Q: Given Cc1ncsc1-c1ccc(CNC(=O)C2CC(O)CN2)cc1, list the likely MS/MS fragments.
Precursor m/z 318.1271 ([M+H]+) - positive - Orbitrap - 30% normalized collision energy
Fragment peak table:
68.0492/3 C4H6N+; 86.0598/40 C4H8NO+
188.0529/100 C11H10NS+; 205.0796/11 C11H13N2S+
318.1271/4 C16H20N3O2S+
